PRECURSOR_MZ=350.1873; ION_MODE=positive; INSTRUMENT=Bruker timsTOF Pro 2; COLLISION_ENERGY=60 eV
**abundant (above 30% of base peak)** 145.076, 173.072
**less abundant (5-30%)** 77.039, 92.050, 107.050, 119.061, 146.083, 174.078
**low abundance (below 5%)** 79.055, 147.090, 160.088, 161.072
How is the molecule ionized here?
[M+H]+
Chemical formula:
C21H23N3O2
Inferred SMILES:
Cc1cccn2c(=O)cc(CN3Cc4ccccc4OC(C)(C)C3)nc12
